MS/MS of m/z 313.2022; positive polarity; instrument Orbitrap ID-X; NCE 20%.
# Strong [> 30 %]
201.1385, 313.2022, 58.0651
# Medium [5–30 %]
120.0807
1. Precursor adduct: [M+H]+
2. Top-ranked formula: C18H24N4O
3. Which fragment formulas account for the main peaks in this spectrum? 201.1385 C13H17N2+; 120.0807 C8H10N+; 58.0651 C3H8N+
4. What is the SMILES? CC(C)c1noc(CN2CC3CN(c4ccccc4)CC3C2)n1
